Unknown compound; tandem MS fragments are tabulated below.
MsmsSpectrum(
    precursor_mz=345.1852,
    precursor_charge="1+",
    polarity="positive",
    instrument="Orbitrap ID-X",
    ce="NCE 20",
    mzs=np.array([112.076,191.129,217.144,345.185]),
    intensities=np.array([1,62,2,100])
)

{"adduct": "[M+H]+", "formula": "C17H24N6S", "groups": "piperazine, pyrimidine", "smiles": "CC(C)(C)c1nc2c(c(N3CCN(c4cnsn4)CC3)n1)CCC2"}
